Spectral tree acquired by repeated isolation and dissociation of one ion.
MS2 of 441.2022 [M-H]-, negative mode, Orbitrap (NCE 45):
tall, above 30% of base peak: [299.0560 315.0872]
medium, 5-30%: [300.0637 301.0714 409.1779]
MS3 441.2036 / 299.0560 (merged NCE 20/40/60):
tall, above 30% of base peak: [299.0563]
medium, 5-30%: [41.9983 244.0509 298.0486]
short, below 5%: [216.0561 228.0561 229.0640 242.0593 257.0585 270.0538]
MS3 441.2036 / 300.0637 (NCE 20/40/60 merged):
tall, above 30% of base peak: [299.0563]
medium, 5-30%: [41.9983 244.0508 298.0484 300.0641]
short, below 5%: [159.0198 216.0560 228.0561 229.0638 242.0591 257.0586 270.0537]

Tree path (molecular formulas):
C25H25N6O2-, minus C8H18N2 gives C17H7N4O2-
C25H25N6O2-, minus C8H17N2 gives C17H8N4O2-
FORMULA: C25H26N6O2
NAME: Theliatinib
SMILES: C#Cc1cccc(Nc2ncnc3cc(OC)c(NC(=O)N4CC5CCN(C)C5C4)cc23)c1
